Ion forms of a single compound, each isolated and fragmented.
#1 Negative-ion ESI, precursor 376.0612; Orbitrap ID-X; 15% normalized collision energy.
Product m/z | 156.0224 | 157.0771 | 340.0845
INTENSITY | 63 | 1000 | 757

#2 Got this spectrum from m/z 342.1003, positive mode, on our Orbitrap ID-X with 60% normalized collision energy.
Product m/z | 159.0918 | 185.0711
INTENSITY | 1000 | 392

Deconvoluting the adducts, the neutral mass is 341.0918 from 376.0612 as [M+Cl]-; 341.0930 from 342.1003 as [M+H]+.
formula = C18H16ClN3O2
fragments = from the [M+Cl]- precursor, 340.0845 C18H15ClN3O2-; 157.0771 C10H9N2-; 156.0224 C7H7ClNO-
smiles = COc1ccc(Cl)cc1NC(=O)Nc1cc(C)nc2ccccc12
